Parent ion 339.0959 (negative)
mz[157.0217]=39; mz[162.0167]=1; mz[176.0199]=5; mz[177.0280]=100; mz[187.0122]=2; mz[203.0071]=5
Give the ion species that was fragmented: [M-H]-. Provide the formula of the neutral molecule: C16H15F3N2O3. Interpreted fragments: 177.0280 C6H4F3N2O-, 176.0199 C6H3F3N2O-, 157.0217 C6H3F2N2O-. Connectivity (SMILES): C(OCC)(C(=O)Nc1cc(C(F)(F)F)c[nH]c1=O)c1ccccc1. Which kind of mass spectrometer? Bruker timsTOF Pro 2. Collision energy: 40 eV. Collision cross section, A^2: 179.1.
